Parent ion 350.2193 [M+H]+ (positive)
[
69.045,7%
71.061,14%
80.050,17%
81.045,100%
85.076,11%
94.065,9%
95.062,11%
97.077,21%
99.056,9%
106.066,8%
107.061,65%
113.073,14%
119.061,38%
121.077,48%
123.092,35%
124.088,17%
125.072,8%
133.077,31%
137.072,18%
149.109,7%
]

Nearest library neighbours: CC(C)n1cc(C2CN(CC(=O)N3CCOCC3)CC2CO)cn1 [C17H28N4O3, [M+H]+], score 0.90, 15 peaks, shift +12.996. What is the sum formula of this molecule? C17H27N5O3. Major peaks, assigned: 121.077 C7H9N2+, 107.061 C6H7N2+, 81.045 C4H5N2+. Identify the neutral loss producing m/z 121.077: C10H19N3O3. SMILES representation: C1(CO)CN(CC(=O)N2CCNC(=O)C2)CC1c1cnn(C(C)C)c1. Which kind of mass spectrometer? Bruker timsTOF Pro 2. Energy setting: 60 eV. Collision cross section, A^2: 195.1.
